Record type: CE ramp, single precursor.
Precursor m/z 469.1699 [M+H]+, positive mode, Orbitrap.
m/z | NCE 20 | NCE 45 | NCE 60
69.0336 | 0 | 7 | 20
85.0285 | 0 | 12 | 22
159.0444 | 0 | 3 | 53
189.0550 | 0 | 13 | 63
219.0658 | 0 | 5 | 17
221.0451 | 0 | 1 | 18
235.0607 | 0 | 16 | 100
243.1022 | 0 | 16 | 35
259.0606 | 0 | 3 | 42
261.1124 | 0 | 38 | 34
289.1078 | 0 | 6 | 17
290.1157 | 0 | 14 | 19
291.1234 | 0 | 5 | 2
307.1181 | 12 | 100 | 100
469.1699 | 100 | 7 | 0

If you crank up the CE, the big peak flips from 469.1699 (C22H29O11+) to 235.0607 (C12H11O5+).
Which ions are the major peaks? 307.1181 C16H19O6+, 290.1157 C16H18O5+, 289.1078 C16H17O5+, 261.1124 C15H17O4+, 259.0606 C14H11O5+, 243.1022 C15H15O3+, 235.0607 C12H11O5+, 221.0451 C11H9O5+
What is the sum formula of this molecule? C22H28O11
Which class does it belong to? Benzopyrans / 1-benzopyrans
NP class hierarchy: Polyketides; Chromanes
What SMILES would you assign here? COc1c2c(cc3oc(COC4OC(CO)C(O)C(O)C4O)cc(=O)c13)OC(C(C)(C)O)C2
What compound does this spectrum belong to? Prim-O-glucosylcimifugin
Characteristic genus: Saposhnikovia
